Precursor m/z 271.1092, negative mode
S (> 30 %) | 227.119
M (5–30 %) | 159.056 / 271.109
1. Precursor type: [M-H]-
2. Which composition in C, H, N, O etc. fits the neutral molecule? C15H16N2O3
3. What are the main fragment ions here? 227.119 C14H15N2O-, 159.056 C9H7N2O-
4. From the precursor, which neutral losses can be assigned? CO2 (carbon dioxide) to 227.119
5. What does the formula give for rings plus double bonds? 9
6. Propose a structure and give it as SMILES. O=C(O)CC1CCCN1C(=O)c1cccc2cc[nH]c12
7. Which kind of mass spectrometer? Bruker timsTOF Pro 2
8. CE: 20 eV
9. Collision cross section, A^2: 162.3
